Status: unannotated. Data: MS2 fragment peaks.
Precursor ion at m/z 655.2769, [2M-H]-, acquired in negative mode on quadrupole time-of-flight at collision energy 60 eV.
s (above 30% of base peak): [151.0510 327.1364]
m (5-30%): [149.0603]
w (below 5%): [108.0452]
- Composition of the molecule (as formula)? C18H20N2O4
- SMILES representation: CC(NC(=O)c1ccn(C)c(=O)c1)C(Cc1ccccc1)C(=O)O
